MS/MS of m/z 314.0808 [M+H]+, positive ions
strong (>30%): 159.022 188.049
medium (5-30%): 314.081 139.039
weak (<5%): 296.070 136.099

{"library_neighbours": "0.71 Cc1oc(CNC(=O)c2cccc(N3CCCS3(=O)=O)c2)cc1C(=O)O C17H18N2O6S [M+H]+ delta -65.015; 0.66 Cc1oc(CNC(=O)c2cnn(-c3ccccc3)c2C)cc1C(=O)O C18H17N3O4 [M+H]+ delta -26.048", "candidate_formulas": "C18H13F2NS (-0.5 ppm), C12H15N3O5S (+0.9 ppm), C11H13FN5O3P (-1.5 ppm), C10H17F2N3O2S2 (+1.6 ppm), C15H14F3NOS (-4.1 ppm); 30 CHNOPSFCl formulas within 5 ppm", "formula": "C12H15N3O5S", "fragments": "188.049 C6H10N3O2S+, 159.022 C5H7N2O2S+, 139.039 C7H7O3+", "groups": "carboxylic acid; sulfonamide; furan; pyrazole", "smiles": "Cc1n[nH]c(C)c1S(=O)(=O)NCc1cc(C(=O)O)c(C)o1", "instrument": "Orbitrap ID-X", "collision_energy": "NCE 15"}
